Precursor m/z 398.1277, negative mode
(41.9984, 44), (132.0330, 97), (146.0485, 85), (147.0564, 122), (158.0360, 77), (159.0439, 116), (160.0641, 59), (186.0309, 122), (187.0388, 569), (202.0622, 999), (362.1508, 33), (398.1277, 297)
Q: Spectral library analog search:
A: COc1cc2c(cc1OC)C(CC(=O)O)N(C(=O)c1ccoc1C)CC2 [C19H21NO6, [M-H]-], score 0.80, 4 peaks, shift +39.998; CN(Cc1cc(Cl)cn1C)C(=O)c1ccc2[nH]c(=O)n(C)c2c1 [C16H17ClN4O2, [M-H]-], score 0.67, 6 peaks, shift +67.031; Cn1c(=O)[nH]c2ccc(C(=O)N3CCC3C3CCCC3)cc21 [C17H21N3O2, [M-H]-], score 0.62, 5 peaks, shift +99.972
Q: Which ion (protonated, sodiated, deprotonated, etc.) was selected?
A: [M-H]-
Q: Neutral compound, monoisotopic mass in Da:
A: 399.1350
Q: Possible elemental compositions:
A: C21H22ClN3O3 (0.0 ppm), C17H23F2N5S2 (-3.3 ppm), C19H21N5O3S (-3.8 ppm), C10H23FN9O3PS (-4.1 ppm), C12H26F4N3O3PS (-4.7 ppm); 64 CHNOPSFCl formulas within 5 ppm
Q: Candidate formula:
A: C21H22ClN3O3
Q: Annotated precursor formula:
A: C21H21ClN3O3-
Q: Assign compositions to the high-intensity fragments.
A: 202.0622 C10H8N3O2-, 187.0388 C9H5N3O2-, 186.0309 C9H4N3O2-, 159.0439 C8H5N3O-, 147.0564 C8H7N2O-
Q: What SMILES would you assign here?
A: Cn1c(=O)[nH]c2ccc(C(=O)NCC3(c4ccccc4Cl)CCOCC3)cc21
Q: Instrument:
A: Orbitrap ID-X, MSn scans merged into one pseudo-MS2
Q: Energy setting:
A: NCE 20/40/45/60 merged
